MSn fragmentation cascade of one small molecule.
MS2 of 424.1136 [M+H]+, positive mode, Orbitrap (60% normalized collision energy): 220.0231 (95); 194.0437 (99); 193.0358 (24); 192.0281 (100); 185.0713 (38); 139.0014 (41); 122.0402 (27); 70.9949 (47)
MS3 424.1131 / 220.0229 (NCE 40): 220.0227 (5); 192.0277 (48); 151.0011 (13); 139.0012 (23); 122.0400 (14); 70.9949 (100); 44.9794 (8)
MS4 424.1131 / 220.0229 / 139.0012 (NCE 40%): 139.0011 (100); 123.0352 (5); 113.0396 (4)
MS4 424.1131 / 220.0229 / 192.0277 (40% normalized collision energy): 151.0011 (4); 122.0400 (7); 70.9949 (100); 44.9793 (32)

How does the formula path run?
C22H19FN3O3S+, minus C11H12N2O2 gives C11H7FNOS+, minus CO gives C10H7FNS+
Elemental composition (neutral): C22H18FN3O3S
SMILES: Cc1nc(-c2ccccc2F)sc1C(=O)NC(Cc1c[nH]c2ccccc12)C(=O)O
